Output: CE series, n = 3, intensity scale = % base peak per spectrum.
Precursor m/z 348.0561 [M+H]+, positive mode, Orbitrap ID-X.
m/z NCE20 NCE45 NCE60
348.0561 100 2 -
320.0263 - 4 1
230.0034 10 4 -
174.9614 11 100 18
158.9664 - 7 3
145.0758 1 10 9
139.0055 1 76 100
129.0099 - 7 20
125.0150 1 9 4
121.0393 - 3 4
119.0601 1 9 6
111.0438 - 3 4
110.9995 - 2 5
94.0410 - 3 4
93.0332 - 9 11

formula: C16H14ClN3O2S
smiles: O=S(=O)(c1ccccc1Cl)N1CC(n2cnc3ccccc32)C1
